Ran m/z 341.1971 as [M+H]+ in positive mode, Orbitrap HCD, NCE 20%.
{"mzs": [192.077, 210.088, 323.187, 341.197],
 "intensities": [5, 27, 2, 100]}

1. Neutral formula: C19H24N4O2
2. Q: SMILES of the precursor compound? CCCCc1ccc(NC(=O)c2ccc(N3CCOCC3)nn2)cc1
